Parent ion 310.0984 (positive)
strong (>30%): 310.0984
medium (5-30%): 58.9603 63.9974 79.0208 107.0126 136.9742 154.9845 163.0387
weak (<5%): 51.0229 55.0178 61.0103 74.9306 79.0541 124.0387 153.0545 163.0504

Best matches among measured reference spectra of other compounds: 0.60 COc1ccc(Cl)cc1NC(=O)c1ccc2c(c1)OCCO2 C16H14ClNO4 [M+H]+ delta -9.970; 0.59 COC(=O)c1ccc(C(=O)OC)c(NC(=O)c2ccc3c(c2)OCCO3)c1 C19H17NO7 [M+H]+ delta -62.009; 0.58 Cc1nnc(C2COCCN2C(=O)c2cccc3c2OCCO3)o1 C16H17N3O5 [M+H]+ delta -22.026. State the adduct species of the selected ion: [M+Na]+. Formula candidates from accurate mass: C15H17N3OS (-0.2 ppm), C9H16F3N3O4 (-0.4 ppm), C7H19ClFN7S (-1.2 ppm), C12H15F2N3O3 (+3.6 ppm), C10H17F4N3S (+4.3 ppm); 12 CHNOPSFCl formulas within 5 ppm. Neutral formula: C15H17N3OS. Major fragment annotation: 61.0103 C2H5S+; 55.0178 C3H3O+; 51.0229 C4H3+. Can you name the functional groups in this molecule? thioether; pyridine; pyrimidine. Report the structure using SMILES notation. Cc1cc(SCC2CCCO2)nc(-c2ccccn2)n1. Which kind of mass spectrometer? Orbitrap ID-X, MSn scans merged into one pseudo-MS2. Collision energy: NCE 20/40/45/60 merged.
